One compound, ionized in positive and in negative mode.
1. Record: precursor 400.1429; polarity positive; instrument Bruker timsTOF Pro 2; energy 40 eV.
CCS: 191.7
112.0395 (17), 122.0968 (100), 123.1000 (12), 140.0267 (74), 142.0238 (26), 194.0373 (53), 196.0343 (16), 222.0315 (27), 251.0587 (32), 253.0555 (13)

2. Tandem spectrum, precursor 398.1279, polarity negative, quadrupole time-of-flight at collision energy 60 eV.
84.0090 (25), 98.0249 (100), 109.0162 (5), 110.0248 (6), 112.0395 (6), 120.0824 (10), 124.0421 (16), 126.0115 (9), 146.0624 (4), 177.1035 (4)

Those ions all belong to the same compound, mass 399.1356 from 400.1429 as [M+H]+, 399.1352 from 398.1279 as [M-H]-.
FORMULA	C21H22ClN3O3
FRAGMENTS	from the [M+H]+ precursor, 251.0587 C12H12ClN2O2+, 222.0315 C11H9ClNO2+, 194.0373 C10H9ClNO+, 140.0267 C7H7ClN+, 122.0968 C8H12N+
SMILES	Clc1ccc(N2CC(C(=O)NCC(=O)Nc3c(C)cccc3C)CC2=O)cc1
